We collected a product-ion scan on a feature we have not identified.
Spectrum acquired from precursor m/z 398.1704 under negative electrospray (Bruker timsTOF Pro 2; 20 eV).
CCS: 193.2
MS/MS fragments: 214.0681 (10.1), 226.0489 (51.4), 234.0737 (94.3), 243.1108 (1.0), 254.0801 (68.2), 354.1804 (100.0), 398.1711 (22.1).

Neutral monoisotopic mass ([M-H]-): 398.1704 + 1.0073 = 399.1777 Da
Taking C19H24F3N3O3 from the 90 candidates at 10 ppm (+1.8 ppm error, RDBE 8).
Breaking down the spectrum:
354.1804 C18H23F3N3O-, loss of carbon dioxide (CO2)
254.0801 C13H11F3NO-, loss of C6H12N2O2
234.0737 C13H10F2NO-, loss of C6H13FN2O2
226.0489 C11H7F3NO-, loss of C8H16N2O2
Q: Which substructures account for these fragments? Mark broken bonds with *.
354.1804 *C1(C(=O)NCc2cc(C(F)(F)F)ccc2N2CCN(C)CC2)CCC1
254.0801 *c1ccc(C(F)(F)F)cc1CNC(=O)C1(*)CCC1
Our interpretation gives 1-({[2-(4-methylpiperazin-1-yl)-5-(trifluoromethyl)phenyl]methyl}carbamoyl)cyclobutane-1-carboxylic acid (C19H24F3N3O3): CN1CCN(c2ccc(C(F)(F)F)cc2CNC(=O)C2(C(=O)O)CCC2)CC1
